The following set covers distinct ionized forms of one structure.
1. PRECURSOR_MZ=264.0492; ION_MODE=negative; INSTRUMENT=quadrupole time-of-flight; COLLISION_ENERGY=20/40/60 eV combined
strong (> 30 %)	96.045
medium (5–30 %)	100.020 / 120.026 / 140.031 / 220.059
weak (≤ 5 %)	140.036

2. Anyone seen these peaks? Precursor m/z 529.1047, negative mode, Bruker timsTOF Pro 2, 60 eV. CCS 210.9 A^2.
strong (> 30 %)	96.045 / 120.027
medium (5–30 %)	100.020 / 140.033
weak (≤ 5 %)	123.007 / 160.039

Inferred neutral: 265.0565 from 264.0492 as [M-H]-; 265.0560 from 529.1047 as [2M-H]-
- Give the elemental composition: C10H10F3NO4
- Assign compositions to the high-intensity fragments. from the [2M-H]- precursor, 140.033 C4H5F3NO-, 120.027 C4H4F2NO-, 96.045 C5H6NO-
- Enter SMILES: O=C(CCC(F)(F)F)NCc1ccc(C(=O)O)o1
- What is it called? 5-[(4,4,4-trifluorobutanamido)methyl]furan-2-carboxylic acid
